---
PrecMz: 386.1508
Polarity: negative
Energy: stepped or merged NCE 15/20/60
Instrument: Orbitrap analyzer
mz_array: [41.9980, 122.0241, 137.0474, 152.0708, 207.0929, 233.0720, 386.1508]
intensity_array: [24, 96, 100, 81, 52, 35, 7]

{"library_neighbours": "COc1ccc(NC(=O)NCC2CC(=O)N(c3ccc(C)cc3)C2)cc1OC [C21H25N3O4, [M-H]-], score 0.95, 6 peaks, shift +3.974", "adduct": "[M-H]-", "formula": "C20H22FN3O4", "precursor_ion": "C20H21FN3O4-", "fragments": "152.0708 C8H10NO2-, 137.0474 C7H7NO2-, 122.0241 C6H4NO2-, 41.9980 CNO-", "diagnostic_ions": "41.9980 = cyanate", "rdbe": "11", "smiles": "COc1cccc(NC(=O)NCC2CC(=O)N(c3ccc(F)cc3)C2)c1OC"}
